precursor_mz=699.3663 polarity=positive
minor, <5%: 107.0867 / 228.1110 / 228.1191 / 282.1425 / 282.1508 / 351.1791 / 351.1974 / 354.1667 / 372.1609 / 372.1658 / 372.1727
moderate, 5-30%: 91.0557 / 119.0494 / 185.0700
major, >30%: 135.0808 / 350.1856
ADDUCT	[2M+H]+
NEUTRAL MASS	349.1790
FORMULA	C21H23N3O2
FRAGMENTS	350.1856 C21H24N3O2+; 185.0700 C11H9N2O+; 135.0808 C9H11O+; 119.0494 C8H7O+; 91.0557 C7H7+
GROUPS	amide; benzene ring; pyrazole
SMILES	CCOc1ccccc1CN(C)C(=O)c1ccc(Cn2cccn2)cc1
INSTRUMENT	Bruker timsTOF Pro 2
COLLISION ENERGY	40 eV
CCS	266.0
